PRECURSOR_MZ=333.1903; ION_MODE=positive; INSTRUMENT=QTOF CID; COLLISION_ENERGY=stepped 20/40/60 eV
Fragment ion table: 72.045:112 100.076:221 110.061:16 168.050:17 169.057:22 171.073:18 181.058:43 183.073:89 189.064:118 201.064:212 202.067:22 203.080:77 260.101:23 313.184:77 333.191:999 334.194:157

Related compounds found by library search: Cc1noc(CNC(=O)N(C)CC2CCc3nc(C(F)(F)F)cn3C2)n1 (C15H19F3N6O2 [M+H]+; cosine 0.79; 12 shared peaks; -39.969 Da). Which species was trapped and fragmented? [M+H]+. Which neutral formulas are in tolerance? C15H23F3N4O (+1.9 ppm), C18H22F2N4 (+5.3 ppm), C17H24N4O3 (-5.5 ppm), C12H24N6O5 (+6.6 ppm), C17H26F2O4 (+9.4 ppm); 28 CHNOPSFCl formulas within 10 ppm. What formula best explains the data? C15H23F3N4O. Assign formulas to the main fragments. 313.184 C15H23F2N4O+; 203.080 C9H10F3N2+; 201.064 C9H8F3N2+; 189.064 C8H8F3N2+; 183.073 C9H9F2N2+; 100.076 C5H10NO+; 72.045 C3H6NO+. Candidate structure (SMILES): c12nc(C(F)(F)F)cn1CC(CN(C)C(=O)N(CC)CC)CC2.
